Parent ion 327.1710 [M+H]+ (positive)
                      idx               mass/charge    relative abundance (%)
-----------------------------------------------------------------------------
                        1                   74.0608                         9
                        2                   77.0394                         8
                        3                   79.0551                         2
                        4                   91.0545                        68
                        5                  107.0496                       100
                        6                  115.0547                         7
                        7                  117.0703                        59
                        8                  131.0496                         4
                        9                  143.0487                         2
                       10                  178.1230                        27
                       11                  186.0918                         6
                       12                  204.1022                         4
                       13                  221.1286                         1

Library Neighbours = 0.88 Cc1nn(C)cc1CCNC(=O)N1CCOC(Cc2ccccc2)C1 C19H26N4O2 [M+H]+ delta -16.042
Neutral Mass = 326.1630
Formula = C19H22N2O3
Fragments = 186.0918 C12H12NO+; 178.1230 C11H16NO+; 117.0703 C9H9+; 115.0547 C9H7+; 107.0496 C7H7O+; 91.0545 C7H7+; 77.0394 C6H5+; 74.0608 C3H8NO+
Smiles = O=C(NCc1ccc(O)cc1)N1CCOC(Cc2ccccc2)C1
Instrument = Bruker timsTOF Pro 2
Collision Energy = 40 eV
Ccs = 179.9
